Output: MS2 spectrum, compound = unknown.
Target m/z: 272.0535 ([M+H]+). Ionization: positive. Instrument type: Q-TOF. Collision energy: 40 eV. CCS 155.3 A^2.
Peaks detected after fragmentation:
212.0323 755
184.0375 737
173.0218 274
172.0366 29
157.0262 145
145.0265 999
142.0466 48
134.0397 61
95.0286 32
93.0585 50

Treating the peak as [M+H]+ leaves a neutral of 272.0535 - 1.0073 = 271.0462 Da.
Accurate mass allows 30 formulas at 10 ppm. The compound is C12H8F3NO3 (+2.2 ppm, 8 rings plus double bonds).
Interpreting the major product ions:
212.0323 C10H5F3NO+, loss of C2H4O2
184.0375 C9H5F3N+, loss of C3H4O3
145.0265 C7H4F3+, loss of C5H5NO3
Matched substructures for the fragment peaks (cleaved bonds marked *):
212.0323 *c1onc(-c2ccc(C(F)(F)F)cc2)c1*
145.0265 *c1ccc(C(F)(F)F)cc1
Conclusion: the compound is c1(-c2noc(C)c2C(=O)O)ccc(C(F)(F)F)cc1, formula C12H8F3NO3.
